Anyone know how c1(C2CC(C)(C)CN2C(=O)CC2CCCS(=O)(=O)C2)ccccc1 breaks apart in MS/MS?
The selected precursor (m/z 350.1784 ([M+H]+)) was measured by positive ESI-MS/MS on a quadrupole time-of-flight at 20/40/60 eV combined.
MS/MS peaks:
strong (>30%): 117.0701 [C9H9+] 175.0426 [C7H11O3S+] 350.1790 [C19H28NO3S+]
medium (5-30%): 81.0704 [C6H9+] 91.0547 [C7H7+] 115.0545 [C9H7+] 147.0478 [C6H11O2S+] 159.1171 [C12H15+] 176.1437 [C12H18N+] 242.1542 [C16H20NO+]
weak (<5%): 84.0450 [C4H6NO+] 131.0861 [C10H11+]
CCS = 180.9
